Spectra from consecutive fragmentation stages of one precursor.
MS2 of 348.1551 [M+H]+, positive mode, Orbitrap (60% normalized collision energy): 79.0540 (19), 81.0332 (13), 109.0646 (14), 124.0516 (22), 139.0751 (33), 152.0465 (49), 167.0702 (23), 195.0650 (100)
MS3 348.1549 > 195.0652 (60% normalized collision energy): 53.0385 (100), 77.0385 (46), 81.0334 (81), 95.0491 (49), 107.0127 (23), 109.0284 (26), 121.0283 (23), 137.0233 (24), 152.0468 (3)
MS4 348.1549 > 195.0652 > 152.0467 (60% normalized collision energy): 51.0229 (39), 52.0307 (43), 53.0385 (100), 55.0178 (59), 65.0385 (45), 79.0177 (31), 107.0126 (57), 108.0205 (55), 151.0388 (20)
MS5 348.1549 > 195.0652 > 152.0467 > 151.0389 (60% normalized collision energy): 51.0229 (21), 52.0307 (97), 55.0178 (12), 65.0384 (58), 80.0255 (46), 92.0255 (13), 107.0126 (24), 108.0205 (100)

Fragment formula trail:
C17H22N3O5+ -(C7H11N3O)-> C10H11O4+ -(C2H3O)-> C8H8O3+ -(H)-> C8H7O3+
Formula: C17H21N3O5
Smiles: C(=O)(NCc1nc(=O)c(C)c(C)[nH]1)c1cc(OC)c(OC)c(OC)c1
